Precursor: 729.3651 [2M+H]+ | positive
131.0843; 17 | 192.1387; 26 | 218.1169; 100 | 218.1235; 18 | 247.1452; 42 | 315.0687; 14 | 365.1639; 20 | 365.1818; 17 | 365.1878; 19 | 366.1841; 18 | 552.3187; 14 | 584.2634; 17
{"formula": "C22H24N2O3", "fragments": "365.1878 C22H25N2O3+; 247.1452 C14H19N2O2+; 218.1169 C13H16NO2+; 192.1387 C12H18NO+; 131.0843 C10H11+", "smiles": "O=C(NCc1coc2ccccc12)N1CCOC(CCc2ccccc2)C1", "name": "N-[(1-benzofuran-3-yl)methyl]-2-(2-phenylethyl)morpholine-4-carboxamide", "instrument": "Bruker timsTOF Pro 2", "collision_energy": "40 eV", "ccs": "251.4"}
